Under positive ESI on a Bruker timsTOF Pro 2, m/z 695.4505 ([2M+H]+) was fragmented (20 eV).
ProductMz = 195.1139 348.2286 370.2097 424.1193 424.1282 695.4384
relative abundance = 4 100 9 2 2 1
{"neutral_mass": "347.2209", "formula": "C19H29N3O3", "fragments": "348.2286 C19H30N3O3+, 195.1139 C10H15N2O2+", "smiles": "COCC(=O)Nc1cccc(CNC(=O)NCC2CCC(C)CC2)c1"}
